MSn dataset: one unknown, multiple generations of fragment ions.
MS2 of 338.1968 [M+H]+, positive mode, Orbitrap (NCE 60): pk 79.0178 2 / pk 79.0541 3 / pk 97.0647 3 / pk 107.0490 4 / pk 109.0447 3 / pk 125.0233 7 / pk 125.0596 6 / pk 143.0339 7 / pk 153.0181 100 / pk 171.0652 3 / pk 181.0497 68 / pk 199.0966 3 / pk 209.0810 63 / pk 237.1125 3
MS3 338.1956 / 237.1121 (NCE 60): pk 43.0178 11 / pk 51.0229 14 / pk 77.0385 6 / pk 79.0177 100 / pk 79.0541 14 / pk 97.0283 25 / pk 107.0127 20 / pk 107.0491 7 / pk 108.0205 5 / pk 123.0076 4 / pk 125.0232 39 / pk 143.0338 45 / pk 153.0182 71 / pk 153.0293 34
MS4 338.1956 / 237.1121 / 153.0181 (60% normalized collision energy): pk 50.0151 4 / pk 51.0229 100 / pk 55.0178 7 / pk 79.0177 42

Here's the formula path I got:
C18H28NO5+, minus C5H11NO gives C13H17O4+
{"formula": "C18H27NO5", "smiles": "CCOc1cc(C(=O)NCC2CCCO2)cc(OCC)c1OCC"}
